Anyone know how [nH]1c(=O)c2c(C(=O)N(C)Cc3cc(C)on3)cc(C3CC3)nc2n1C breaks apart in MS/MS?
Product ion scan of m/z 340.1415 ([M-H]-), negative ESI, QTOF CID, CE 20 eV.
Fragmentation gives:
82.0298:23 242.0810:33 245.1047:43 257.1038:5 266.0911:9 297.1258:4 340.1415:100
